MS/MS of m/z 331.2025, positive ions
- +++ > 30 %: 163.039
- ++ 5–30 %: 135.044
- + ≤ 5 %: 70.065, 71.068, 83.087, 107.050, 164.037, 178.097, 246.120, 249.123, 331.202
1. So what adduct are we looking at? [M+H]+
2. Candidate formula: C19H26N2O3
3. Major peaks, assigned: 249.123 C13H17N2O3+; 163.039 C9H7O3+; 135.044 C8H7O2+; 107.050 C7H7O+
4. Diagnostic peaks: 70.065 = pyrrolinium (proline/pyrrolidine immonium)
5. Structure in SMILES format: Cc1cc(C(=O)O)ccc1C(=O)NC1CCN(C2CCCCC2)C1
6. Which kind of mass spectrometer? Bruker timsTOF Pro 2
7. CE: 40 eV
8. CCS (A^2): 185.5
